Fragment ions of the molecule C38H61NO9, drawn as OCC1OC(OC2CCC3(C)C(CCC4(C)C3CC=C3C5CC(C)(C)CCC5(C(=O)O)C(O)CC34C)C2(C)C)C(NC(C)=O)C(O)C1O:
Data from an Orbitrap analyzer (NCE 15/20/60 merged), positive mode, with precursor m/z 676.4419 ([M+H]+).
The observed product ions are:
tall	204.087 [C8H14NO5+] / 138.055 [C7H8NO2+] / 222.098 [C8H16NO6+]
medium	186.076 [C8H12NO4+] / 144.065 [C6H10NO3+] / 126.055 [C6H8NO2+] / 168.066 [C8H10NO3+] / 95.085 [C7H11+]
